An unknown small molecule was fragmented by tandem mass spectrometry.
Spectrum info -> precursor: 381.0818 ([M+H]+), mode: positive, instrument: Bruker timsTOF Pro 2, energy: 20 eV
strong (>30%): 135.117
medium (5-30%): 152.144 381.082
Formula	C17H21BrN2O3
Rdbe	8
Groups	amide; furan; aryl bromide
Smiles	c1(Br)ccc(C(=O)NCC(=O)NC23CC4CC(CC(C4)C2)C3)o1
